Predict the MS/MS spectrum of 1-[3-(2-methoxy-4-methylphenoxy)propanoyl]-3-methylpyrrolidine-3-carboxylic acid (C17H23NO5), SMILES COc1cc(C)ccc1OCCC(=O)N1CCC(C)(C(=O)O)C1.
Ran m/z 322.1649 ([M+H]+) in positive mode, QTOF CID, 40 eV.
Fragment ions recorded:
84.0813 [100%] (C5H10N+); 85.0650 [9%] (C5H9O+); 110.0605 [11%] (C6H8NO+); 112.0763 [28%] (C6H10NO+); 128.0713 [89%] (C6H10NO2+); 130.0867 [27%] (C6H12NO2+); 136.0530 [32%] (C8H8O2+); 151.0760 [12%] (C9H11O2+); 156.0663 [11%] (C7H10NO3+); 156.1028 [17%] (C8H14NO2+); 184.0977 [99%] (C9H14NO3+); 207.0140 [20%].
CCS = 177.8
